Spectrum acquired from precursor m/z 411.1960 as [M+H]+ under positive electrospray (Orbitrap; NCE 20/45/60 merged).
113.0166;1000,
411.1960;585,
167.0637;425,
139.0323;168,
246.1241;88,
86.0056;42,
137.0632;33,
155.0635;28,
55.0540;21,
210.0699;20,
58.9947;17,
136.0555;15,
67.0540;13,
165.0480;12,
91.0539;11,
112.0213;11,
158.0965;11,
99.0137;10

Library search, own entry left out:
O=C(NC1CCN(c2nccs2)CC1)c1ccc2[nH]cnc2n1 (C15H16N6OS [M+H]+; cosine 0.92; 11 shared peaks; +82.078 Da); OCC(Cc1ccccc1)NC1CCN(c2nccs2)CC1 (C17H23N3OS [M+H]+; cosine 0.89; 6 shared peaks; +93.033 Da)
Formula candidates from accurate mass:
C21H26N6OS (-0.4 ppm), C20H36ClFOS2 (+1.7 ppm), C19H36FO2PS2 (+2.2 ppm), C22H27N4O2P (+3.8 ppm); 62 CHNOPSFCl formulas within 5 ppm
Composition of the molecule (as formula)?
C21H26N6OS
For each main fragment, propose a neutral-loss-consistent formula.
167.0637 C8H11N2S+; 139.0323 C6H7N2S+; 113.0166 C4H5N2S+; 86.0056 C3H4NS+
Report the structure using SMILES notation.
c1cccc(-n2nc(C(=O)NC3CCN(c4nccs4)CC3)nc2C)c1C(C)C
